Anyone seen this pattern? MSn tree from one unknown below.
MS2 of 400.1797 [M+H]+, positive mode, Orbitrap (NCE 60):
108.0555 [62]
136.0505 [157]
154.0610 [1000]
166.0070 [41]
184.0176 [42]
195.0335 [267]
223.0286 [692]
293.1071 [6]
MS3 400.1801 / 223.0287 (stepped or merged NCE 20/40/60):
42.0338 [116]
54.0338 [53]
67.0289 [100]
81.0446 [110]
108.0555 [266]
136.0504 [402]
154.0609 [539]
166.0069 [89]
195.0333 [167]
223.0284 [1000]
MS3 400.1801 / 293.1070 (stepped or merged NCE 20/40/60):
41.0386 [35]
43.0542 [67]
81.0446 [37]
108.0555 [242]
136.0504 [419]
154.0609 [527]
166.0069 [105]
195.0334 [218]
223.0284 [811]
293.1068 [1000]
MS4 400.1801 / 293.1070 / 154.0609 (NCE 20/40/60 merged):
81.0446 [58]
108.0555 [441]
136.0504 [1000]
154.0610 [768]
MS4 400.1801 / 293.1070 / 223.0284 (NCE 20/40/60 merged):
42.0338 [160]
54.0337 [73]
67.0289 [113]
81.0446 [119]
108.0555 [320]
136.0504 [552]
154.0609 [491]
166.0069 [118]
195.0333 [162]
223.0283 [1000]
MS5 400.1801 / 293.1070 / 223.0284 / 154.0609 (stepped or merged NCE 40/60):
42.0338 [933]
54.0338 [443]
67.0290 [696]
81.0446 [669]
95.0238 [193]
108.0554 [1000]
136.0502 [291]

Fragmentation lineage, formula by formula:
C20H26N5O2S+, minus C12H19N gives C8H7N4O2S+
C20H26N5O2S+, minus C7H9N gives C13H17N4O2S+, minus C5H10 gives C8H7N4O2S+
- Based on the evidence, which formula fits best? C20H25N5O2S
- Please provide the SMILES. C(=O)(CSc1nc2cn(C)nc2c(=O)n1CCC(C)C)N(C)c1ccccc1
